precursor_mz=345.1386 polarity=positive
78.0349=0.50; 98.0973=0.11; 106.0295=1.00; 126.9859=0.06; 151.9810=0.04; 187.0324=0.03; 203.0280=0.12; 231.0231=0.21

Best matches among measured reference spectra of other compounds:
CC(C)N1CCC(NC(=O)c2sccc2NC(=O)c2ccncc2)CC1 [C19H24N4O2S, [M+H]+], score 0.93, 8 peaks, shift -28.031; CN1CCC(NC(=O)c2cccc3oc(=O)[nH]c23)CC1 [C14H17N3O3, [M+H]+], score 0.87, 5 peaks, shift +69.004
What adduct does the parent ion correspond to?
[M+H]+
Formulas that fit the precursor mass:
C17H20N4O2S (+1.8 ppm), C16H22ClFN2O3 (+3.0 ppm), C10H17FN10OS (+6.3 ppm), C11H20ClF3N6O (-7.5 ppm); 72 CHNOPSFCl formulas within 10 ppm
Formula:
C17H20N4O2S
Predicted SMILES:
CN1CCC(NC(=O)c2sccc2NC(=O)c2ccncc2)CC1
Which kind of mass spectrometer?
Bruker timsTOF Pro 2
Energy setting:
60 eV
Collision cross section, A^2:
248.8
